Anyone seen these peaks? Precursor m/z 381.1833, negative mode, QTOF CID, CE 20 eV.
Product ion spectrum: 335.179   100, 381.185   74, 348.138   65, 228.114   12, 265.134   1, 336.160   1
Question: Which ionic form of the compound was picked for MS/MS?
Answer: [M+HCOO]-
Question: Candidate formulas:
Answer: C18H25FN2O3 (+0.5 ppm), C16H27F3N2S (+1.2 ppm), C16H30FO4P (-4.4 ppm), C13H28N4O4S (+5.9 ppm); 30 CHNOPSFCl formulas within 10 ppm
Question: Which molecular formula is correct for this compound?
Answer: C18H25FN2O3
Question: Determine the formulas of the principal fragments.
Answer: 335.179 C18H24FN2O3-
Question: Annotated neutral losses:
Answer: CH2O2 (formic acid from the adduct) to 335.179
Question: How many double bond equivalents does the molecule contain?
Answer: 7
Question: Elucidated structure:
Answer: COc1cc(C(C)NC(=O)NC2CCOC(C3CC3)C2)ccc1F
